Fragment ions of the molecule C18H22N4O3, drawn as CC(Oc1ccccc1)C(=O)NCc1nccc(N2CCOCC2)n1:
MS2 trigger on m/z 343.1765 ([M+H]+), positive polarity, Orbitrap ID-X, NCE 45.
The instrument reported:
```
193.1083:100
121.0643:28
195.1238:24
221.1398:23
250.1427:22
192.1130:14
343.1773:13
232.1322:10
249.1348:9
219.1001:8
191.1052:7
179.1052:7
205.1084:5
93.0693:4
231.1243:2
325.1657:2
```
